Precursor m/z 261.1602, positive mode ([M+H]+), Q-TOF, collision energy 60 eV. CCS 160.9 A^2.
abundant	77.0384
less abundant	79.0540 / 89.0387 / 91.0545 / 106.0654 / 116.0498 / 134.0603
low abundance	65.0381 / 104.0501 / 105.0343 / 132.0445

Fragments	116.0498 C8H6N+; 106.0654 C7H8N+; 91.0545 C7H7+; 79.0540 C6H7+; 77.0384 C6H5+
Formula	C15H20N2O2
Smiles	CNc1ccccc1C(=O)N1CCOC2CCCC21
